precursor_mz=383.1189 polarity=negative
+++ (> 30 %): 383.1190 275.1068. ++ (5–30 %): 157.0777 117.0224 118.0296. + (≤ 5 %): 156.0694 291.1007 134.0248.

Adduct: [M-H]-
Formula: C19H20N4O3S
Fragments: 157.0777 C10H9N2-, 118.0296 C7H4NO-
Smiles: Cc1nc2ccc(C(=O)Nc3ccc(S(=O)(=O)N(C)C)cc3)cc2nc1C
Instrument: Bruker timsTOF Pro 2
Collision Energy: 20/40/60 eV combined
Ccs: 201.4
